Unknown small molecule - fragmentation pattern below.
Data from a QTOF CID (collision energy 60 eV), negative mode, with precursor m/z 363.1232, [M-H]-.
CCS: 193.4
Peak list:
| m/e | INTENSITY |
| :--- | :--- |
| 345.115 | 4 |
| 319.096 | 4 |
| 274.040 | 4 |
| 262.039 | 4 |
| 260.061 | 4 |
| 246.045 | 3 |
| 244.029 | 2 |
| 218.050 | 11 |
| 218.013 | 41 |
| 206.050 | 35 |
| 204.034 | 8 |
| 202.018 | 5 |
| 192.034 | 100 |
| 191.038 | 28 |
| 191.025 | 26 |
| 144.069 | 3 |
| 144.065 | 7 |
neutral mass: 364.1302
precursor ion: C17H20ClN4O3-
fragments: 274.040 C13H9ClN3O2-; 218.050 C11H9ClN3-; 218.013 C10H5ClN3O-; 206.050 C10H9ClN3-; 204.034 C10H7ClN3-; 202.018 C10H5ClN3-; 192.034 C9H7ClN3-; 191.038 C10H8ClN2-
formula: C17H21ClN4O3
rdbe: 9
groups: amide; alcohol; tertiary amine; benzene ring; morpholine; pyrazole; aryl chloride
smiles: CN1CCOC(C(=O)Nc2cc(-c3ccc(Cl)cc3)nn2CCO)C1
